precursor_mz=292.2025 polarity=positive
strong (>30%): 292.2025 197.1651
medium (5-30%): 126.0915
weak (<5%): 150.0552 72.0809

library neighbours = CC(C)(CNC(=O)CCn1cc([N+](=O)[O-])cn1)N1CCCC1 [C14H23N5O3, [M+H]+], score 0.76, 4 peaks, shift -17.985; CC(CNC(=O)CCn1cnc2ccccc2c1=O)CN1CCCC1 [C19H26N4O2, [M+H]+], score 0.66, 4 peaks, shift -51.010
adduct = [M+H]+
candidate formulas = C9H25N9S (-0.5 ppm), C16H25N3O2 (+1.9 ppm), C13H26FN3O3 (-2.0 ppm), C14H30NO3P (-3.8 ppm), C11H26ClN7 (+4.8 ppm); 6 CHNOPSFCl formulas within 5 ppm
formula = C16H25N3O2
rdbe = 6
groups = amide, tertiary amine, pyridine, pyrrolidine
smiles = CC(C)(CNC(=O)CCn1ccccc1=O)N1CCCC1
instrument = Orbitrap ID-X
collision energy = NCE 20%
